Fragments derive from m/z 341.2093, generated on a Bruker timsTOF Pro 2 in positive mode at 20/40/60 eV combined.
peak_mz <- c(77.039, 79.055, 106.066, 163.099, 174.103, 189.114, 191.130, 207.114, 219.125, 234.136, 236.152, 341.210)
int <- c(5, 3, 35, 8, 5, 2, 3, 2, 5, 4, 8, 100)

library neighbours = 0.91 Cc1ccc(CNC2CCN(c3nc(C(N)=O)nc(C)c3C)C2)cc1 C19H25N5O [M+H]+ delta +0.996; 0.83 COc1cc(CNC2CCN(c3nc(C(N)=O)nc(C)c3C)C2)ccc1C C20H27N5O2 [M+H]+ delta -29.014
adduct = [M+H]+
formula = C18H24N6O
smiles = Cc1ccc(CNC2CCN(c3nc(C(N)=O)nc(C)c3C)C2)cn1
